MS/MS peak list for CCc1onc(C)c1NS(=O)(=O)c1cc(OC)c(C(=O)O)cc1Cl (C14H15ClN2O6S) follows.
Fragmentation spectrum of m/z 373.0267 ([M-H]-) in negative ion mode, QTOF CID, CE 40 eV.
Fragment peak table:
200.9963/5;185.0012/42;157.0060/6;149.0247/85;135.0087/65;105.0349/100;91.0193/3;75.0244/14
